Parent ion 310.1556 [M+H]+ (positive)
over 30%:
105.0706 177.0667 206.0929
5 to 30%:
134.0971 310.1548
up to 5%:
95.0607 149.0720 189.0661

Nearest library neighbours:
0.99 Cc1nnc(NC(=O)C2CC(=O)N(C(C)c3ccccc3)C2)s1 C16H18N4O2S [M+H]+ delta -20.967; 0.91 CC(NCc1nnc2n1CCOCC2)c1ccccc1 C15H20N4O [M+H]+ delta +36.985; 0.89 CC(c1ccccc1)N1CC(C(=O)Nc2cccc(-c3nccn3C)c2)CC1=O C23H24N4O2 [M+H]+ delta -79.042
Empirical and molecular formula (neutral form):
C18H19N3O2
Predicted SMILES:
CC(c1ccccc1)N1CC(C(=O)Nc2ccccn2)CC1=O
Instrument:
Bruker timsTOF Pro 2
Which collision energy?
20 eV
Collision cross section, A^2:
169.5
